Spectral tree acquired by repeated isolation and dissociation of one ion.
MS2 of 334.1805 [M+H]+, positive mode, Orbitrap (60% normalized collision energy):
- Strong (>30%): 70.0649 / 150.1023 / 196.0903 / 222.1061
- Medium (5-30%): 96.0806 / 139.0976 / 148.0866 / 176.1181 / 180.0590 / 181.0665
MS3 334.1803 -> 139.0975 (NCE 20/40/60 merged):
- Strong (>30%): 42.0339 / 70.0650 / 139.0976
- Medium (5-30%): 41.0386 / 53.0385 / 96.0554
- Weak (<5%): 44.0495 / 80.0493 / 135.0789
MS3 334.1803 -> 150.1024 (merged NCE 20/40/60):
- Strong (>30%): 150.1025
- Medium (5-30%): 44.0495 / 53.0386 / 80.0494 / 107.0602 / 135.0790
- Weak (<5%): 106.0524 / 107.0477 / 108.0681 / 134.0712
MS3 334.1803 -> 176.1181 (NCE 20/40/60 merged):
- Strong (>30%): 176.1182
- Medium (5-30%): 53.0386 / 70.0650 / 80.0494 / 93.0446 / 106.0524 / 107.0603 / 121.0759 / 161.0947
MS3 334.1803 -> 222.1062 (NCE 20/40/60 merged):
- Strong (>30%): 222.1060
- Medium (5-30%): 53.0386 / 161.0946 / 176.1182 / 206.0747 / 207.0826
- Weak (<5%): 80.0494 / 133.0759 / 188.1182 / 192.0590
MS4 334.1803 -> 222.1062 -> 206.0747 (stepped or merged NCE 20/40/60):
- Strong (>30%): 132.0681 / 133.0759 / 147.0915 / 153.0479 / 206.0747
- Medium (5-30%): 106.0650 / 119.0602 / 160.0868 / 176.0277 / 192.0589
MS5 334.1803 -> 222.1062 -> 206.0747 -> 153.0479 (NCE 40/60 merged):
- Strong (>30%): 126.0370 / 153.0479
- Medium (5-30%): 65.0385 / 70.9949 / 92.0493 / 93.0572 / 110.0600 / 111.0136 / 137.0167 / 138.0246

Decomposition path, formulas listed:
C15H24N7S+ -(C9H13N3S)-> C6H11N4+
C15H24N7S+ -(C7H12N4S)-> C8H12N3+
C15H24N7S+ -(C5H10N4S)-> C10H14N3+
C15H24N7S+ -(C4H8N4)-> C11H16N3S+ -(CH4)-> C10H12N3S+ -(C3H3N)-> C7H9N2S+
Q: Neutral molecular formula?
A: C15H23N7S
Q: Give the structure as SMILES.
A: CSc1nc(CC)cc(N2CCN(CCn3nccn3)CC2)n1
